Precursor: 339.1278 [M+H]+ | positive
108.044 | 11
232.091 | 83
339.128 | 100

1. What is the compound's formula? C18H18N4OS
2. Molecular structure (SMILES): n1cnc2sc3c(c2c1N1CCOc2ncccc2C1)CCCC3
3. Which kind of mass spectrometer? Orbitrap ID-X
4. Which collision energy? NCE 20%
